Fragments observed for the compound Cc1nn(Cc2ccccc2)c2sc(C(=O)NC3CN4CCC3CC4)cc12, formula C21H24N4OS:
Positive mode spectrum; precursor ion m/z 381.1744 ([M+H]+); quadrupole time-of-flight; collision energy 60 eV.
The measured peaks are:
> 30 %: m/z 91.055 [C7H7+] / 255.060 [C14H11N2OS+]
5–30 %: m/z 82.067 [C5H8N+] / 110.097 [C7H12N+]
≤ 5 %: m/z 77.039 [C6H5+] / 79.055 [C6H7+] / 80.051 [C5H6N+] / 81.071 [C6H9+] / 95.074 [C6H9N+] / 153.103 [C8H13N2O+] / 254.076 [C14H12N3S+]
